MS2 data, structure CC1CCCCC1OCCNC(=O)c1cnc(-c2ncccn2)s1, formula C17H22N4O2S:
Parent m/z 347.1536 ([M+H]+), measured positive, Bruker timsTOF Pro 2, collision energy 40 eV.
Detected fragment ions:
120.0560 54
162.0122 55 C7H4N3S+
164.0284 999 C7H6N3S+
190.0074 232 C8H4N3OS+
233.0495 239 C10H9N4OS+
251.0597 194 C10H11N4O2S+
347.1532 85 C17H23N4O2S+
